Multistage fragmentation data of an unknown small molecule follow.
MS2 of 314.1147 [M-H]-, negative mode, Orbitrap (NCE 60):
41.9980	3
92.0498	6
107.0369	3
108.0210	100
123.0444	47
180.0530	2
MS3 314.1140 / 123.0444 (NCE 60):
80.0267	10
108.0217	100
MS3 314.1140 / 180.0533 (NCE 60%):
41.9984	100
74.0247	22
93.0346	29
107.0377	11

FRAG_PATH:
C16H16N3O4-, minus C9H9N3O2 gives C7H7O2-
C16H16N3O4-, minus C8H8NO gives C8H8N2O3-
Which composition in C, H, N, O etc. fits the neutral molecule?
C16H17N3O4
What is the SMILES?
COc1ccccc1OCC(=O)NNC(=O)Nc1ccccc1
